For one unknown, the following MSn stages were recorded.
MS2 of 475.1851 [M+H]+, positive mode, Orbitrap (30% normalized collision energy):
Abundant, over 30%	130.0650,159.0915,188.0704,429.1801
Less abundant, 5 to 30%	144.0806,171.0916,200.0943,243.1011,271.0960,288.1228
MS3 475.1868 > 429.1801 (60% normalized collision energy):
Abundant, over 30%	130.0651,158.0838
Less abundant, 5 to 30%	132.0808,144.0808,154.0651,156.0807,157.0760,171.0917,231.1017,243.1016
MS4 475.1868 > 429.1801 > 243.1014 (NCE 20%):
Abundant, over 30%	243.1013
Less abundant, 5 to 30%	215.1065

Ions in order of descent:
C27H27N2O6+ -(CH2O2)-> C26H25N2O4+ -(C11H10N2O)-> C15H15O3+
Formula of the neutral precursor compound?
C27H26N2O6
Class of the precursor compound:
Organic acids and derivatives / Carboxylic acids and derivatives
What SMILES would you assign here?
Cc1cc(OCC(=O)NC(Cc2c[nH]c3ccccc23)C(=O)O)c2c3c(c(=O)oc2c1)CCCC3
Compound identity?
EiM07-17269
